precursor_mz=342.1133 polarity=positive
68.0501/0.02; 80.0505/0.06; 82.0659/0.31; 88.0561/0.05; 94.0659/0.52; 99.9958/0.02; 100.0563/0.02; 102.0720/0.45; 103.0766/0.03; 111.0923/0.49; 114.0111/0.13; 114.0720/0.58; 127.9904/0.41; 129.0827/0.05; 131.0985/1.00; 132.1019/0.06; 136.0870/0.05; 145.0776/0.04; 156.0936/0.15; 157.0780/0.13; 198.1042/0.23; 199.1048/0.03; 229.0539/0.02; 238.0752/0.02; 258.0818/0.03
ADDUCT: [M+H]+
FORMULA: C14H17ClFN5O2
GROUPS: amide; tertiary amine; pyrrolidine; aryl chloride
SMILES: n1oc(C)nc1CN1CC(F)CC1CNC(=O)c1cc(Cl)c[nH]1
INSTRUMENT: Bruker timsTOF Pro 2
COLLISION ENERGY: 40 eV
CCS: 178.6
